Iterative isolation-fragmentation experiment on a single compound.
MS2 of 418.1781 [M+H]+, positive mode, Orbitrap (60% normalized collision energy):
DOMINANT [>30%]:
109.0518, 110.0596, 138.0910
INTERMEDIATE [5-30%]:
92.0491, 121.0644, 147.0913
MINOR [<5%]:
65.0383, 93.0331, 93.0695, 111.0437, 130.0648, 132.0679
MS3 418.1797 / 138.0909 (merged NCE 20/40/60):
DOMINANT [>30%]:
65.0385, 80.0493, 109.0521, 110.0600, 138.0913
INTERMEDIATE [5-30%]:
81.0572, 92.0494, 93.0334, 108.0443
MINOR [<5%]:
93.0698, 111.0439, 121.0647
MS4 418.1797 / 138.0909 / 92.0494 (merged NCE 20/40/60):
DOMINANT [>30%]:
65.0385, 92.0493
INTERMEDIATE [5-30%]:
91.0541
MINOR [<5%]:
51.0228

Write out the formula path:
C21H28N3O4S+, minus C13H16N2O3S gives C8H12NO+, minus C2H6O gives C6H6N+
Composition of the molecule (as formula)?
C21H27N3O4S
Assigned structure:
CCCS(=O)(=O)N1CCCc2cc(NC(=O)Nc3ccccc3OCC)ccc21
